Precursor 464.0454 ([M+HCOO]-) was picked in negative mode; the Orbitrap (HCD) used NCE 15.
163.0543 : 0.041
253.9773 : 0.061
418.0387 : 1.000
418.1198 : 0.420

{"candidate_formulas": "C16H19Cl2N3O4S (-0.3 ppm), C19H14FNO7S (-0.7 ppm), C14H11FN9O2PS (-1.5 ppm), C18H9F4N5OS (+1.9 ppm), C20H11Cl2N7 (+4.5 ppm); 129 CHNOPSFCl formulas within 5 ppm", "formula": "C16H19Cl2N3O4S", "fragments": "418.0387 C16H18Cl2N3O4S-; 163.0543 C5H11N2O2S-", "smiles": "CS(=O)(=O)N1CCN(C(=O)CNC(=O)C=Cc2ccc(Cl)c(Cl)c2)CC1"}
